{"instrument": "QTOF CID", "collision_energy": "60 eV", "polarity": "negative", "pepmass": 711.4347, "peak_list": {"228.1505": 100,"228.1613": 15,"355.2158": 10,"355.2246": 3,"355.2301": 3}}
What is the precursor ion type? [2M-H]-. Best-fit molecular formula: C20H28N4O2. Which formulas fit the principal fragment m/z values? 355.2158 C20H27N4O2-, 228.1505 C14H18N3-. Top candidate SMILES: Cc1cccc(-n2nc(C(C)(C)C)cc2NC(=O)NC2CCOCC2)c1.
